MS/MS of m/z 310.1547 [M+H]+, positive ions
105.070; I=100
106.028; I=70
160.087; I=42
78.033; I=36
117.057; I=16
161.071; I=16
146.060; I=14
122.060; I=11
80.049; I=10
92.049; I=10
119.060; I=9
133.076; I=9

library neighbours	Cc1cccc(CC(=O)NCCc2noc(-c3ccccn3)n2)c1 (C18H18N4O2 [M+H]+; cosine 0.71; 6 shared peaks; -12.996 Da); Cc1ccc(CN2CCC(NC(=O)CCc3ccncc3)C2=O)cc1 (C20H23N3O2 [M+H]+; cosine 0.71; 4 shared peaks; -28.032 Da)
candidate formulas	C8H17F2N9O2 (+0.3 ppm), C18H19N3O2 (-1.0 ppm), C10H21ClFN7O (-1.9 ppm), C12H25Cl2N5 (-4.1 ppm); 14 CHNOPSFCl formulas within 5 ppm
formula	C18H19N3O2
fragments	160.087 C9H10N3+, 117.057 C8H7N+, 106.028 C6H4NO+, 105.070 C8H9+, 78.033 C5H4N+
groups	amide, alcohol, benzene ring, pyridine
smiles	CC1=NN(C(=O)Cc2ccc(C)cc2)C(O)(c2cccnc2)C1
instrument	Orbitrap ID-X
collision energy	NCE 60
